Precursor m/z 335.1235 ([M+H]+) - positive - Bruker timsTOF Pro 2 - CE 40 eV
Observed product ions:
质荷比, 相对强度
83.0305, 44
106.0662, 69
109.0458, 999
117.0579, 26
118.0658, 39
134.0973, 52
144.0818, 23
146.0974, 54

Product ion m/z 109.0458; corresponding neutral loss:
C10H14N2O2S
Any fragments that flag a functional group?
109.0458 = fluorobenzyl
Q: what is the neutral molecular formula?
C17H19FN2O2S
Connectivity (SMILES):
O=S(=O)(Cc1ccccc1F)NCC1(c2ccccn2)CCC1
Common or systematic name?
1-(2-fluorophenyl)-N-{[1-(pyridin-2-yl)cyclobutyl]methyl}methanesulfonamide
